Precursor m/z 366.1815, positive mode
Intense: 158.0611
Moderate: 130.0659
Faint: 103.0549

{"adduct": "[M+H]+", "neutral_mass": "365.1739", "formula": "C21H23N3O3", "smiles": "Cc1occc1C(=O)NC1CCN(C(=O)c2cn(C)c3ccccc23)CC1", "instrument": "Bruker timsTOF Pro 2", "collision_energy": "stepped 20/40/60 eV", "ccs": "193.1"}
